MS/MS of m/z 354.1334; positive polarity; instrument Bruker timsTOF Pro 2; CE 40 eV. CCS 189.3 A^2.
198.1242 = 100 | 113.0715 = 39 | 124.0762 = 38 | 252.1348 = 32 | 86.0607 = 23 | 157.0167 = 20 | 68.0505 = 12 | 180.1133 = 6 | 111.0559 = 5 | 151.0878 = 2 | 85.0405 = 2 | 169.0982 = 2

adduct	[M+H]+
neutral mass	353.1255
formula	C15H20ClN5O3
precursor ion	C15H21ClN5O3+
smiles	CCn1cc(OC2CN(C(=O)CCn3cc(Cl)cn3)CC2O)cn1
